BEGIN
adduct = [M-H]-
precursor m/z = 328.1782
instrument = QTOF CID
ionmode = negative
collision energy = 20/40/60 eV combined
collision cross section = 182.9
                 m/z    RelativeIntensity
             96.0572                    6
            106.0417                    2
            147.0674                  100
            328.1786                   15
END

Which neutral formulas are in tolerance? C17H23N5O2 (+0.9 ppm), C12H26F3N5S (-1.9 ppm), C14H24FN5O3 (-2.6 ppm), C12H23F4N5O (+4.9 ppm), C9H24FN7O5 (+9.7 ppm); 26 CHNOPSFCl formulas within 10 ppm
MolecularFormula: C17H23N5O2
Deduce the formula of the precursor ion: C17H22N5O2-
Structure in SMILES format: Cc1cc2nccc(NC(=O)NC3(C4CCCCO4)CCC3)n2n1
